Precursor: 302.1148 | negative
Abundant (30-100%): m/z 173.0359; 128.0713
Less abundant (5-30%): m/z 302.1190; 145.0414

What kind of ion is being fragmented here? [M-H]-. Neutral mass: 303.1219. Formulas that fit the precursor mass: C15H17N3O4 (+0.6 ppm), C11H24F2NO2PS (-4.2 ppm), C8H22FN5O2S2 (+7.2 ppm), C8H22N3O7P (+8.4 ppm), C15H18ClN5 (-9.9 ppm); 37 CHNOPSFCl formulas within 10 ppm. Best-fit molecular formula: C15H17N3O4. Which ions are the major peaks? 173.0359 C9H5N2O2-; 145.0414 C8H5N2O-; 128.0713 C6H10NO2-. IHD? 9. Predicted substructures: carboxylic acid, amide, benzene ring, piperidine, imidazole. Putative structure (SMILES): O=C(O)C1CCCCN1C(=O)Cn1c(=O)[nH]c2ccccc21. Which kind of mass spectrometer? Bruker timsTOF Pro 2. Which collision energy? 20 eV. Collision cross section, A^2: 178.8.
